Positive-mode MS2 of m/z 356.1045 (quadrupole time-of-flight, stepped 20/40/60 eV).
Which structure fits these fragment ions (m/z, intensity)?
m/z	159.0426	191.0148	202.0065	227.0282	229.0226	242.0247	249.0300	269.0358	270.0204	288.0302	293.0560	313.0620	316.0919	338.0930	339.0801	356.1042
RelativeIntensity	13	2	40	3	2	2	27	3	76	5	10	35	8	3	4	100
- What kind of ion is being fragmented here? [M+H]+
- Uncharged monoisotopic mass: 355.0966
- Which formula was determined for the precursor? C16H17F3N3OS+
- What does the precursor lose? H3N (ammonia) to 339.0801
- what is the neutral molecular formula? C16H16F3N3OS
- How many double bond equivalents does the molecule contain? 9
- What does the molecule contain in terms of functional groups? amide, secondary amine, benzene ring, piperazine, thiazole, trifluoromethyl
- Putative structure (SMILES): O=C(c1csc(Cc2cccc(C(F)(F)F)c2)n1)N1CCNCC1
